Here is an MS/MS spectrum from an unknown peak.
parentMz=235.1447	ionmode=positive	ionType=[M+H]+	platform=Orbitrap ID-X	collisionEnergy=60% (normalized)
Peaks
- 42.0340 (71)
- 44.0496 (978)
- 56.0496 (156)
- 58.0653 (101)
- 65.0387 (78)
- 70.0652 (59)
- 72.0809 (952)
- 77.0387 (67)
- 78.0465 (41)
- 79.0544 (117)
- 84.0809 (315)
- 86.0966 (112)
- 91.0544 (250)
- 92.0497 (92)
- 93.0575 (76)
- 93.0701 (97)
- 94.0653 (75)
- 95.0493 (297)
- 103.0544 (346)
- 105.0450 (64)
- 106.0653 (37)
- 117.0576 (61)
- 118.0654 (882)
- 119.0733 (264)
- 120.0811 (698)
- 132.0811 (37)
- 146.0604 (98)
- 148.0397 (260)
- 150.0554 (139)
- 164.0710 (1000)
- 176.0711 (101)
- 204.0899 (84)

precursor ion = C13H19N2O2+
fragments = 164.0710 C9H10NO2+; 120.0811 C8H10N+; 118.0654 C8H8N+; 103.0544 C8H7+; 95.0493 C6H7O+; 84.0809 C5H10N+; 72.0809 C4H10N+; 44.0496 C2H6N+
formula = C13H18N2O2
groups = carboxylic acid; tertiary amine; aniline nitrogen; benzene ring; piperazine
smiles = CCN1CCN(c2ccc(C(=O)O)cc2)CC1
name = 4-(4-ETHYLPIPERAZIN-1-YL)BENZOIC ACID
